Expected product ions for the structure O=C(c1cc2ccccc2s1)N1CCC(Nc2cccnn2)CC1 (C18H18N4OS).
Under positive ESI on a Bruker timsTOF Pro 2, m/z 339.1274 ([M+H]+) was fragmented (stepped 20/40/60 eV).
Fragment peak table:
strong (>30%): 161.006 [C9H5OS+] 339.128 [C18H19N4OS+]
medium (5-30%): 89.039 133.011 [C8H5S+] 244.080 [C14H14NOS+]
weak (<5%): 96.056 [C4H6N3+] 205.109 [C10H13N4O+]
CCS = 178.5
